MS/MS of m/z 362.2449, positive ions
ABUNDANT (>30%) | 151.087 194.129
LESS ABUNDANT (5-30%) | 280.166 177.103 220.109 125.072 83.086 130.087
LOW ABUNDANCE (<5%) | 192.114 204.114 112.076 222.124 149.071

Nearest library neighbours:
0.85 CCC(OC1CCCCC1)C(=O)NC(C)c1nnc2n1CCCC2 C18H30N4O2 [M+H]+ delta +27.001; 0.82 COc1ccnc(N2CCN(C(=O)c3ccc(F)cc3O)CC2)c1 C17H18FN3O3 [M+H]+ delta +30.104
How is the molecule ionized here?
[M+H]+
Molecular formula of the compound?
C20H31N3O3
Q: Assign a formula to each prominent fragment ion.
280.166 C14H22N3O3+, 194.129 C10H16N3O+, 151.087 C8H11N2O+
Proper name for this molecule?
2-(cyclohexyloxy)-1-[4-(4-methoxypyridin-2-yl)piperazin-1-yl]butan-1-one
Proposed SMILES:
CCC(OC1CCCCC1)C(=O)N1CCN(c2cc(OC)ccn2)CC1
Instrument:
Bruker timsTOF Pro 2
Energy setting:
40 eV
Collision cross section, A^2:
188.6
